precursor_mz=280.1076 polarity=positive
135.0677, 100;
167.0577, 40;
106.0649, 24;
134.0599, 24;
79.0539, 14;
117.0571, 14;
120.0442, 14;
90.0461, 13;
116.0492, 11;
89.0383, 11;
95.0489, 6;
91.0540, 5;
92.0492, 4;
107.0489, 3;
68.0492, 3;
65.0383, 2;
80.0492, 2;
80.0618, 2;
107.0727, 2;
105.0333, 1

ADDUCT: [M+H]+
CANDIDATE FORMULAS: C8H14F5N3O2 (-1.1 ppm), C11H14ClN7 (+1.4 ppm), C16H13N3O2 (-1.6 ppm), C9H18F4NO2P (-2.9 ppm), C11H13F4N3O (+3.0 ppm); 13 CHNOPSFCl formulas within 5 ppm
FORMULA: C16H13N3O2
FRAGMENTS: 135.0677 C8H9NO+; 134.0599 C8H8NO+; 117.0571 C8H7N+; 106.0649 C7H8N+; 79.0539 C6H7+
SMILES: c1(-c2ccccc2)noc(-c2cc(C3CC3)[nH]c(=O)c2)n1
INSTRUMENT: Orbitrap ID-X
COLLISION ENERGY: NCE 60%
